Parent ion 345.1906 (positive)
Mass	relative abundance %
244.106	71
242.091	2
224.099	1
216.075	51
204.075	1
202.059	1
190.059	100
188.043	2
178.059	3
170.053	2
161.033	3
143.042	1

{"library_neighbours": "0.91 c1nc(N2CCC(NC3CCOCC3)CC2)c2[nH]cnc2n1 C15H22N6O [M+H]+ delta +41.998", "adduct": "[M+H]+", "formula": "C16H23F3N4O", "fragments": "244.106 C11H13F3N3+; 216.075 C9H9F3N3+; 190.059 C7H7F3N3+; 178.059 C6H7F3N3+; 161.033 C6H4F3N2+", "smiles": "Cc1cc(C(F)(F)F)nc(N2CCC(NC3CCOCC3)CC2)n1", "instrument": "Bruker timsTOF Pro 2", "collision_energy": "40 eV", "ccs": "181.9"}
